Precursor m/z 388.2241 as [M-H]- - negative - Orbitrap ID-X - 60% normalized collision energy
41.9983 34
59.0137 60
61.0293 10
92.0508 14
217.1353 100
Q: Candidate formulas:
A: C21H31N3O4 (-0.2 ppm), C16H32ClN7O2 (+2.0 ppm), C20H34F2NO2P (+4.8 ppm), C11H32FN9O3S (-4.9 ppm), C20H36ClNO4 (-4.9 ppm); 25 CHNOPSFCl formulas within 5 ppm
Q: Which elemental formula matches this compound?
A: C21H31N3O4
Q: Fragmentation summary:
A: 217.1353 C13H17N2O-; 59.0137 C2H3O2-; 41.9983 CNO-
Q: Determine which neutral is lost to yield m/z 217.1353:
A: C8H13NO3
Q: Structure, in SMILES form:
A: O=C(Nc1ccc(C(=O)N2CCCCCC2)cc1)N1CCC(OCCO)CC1
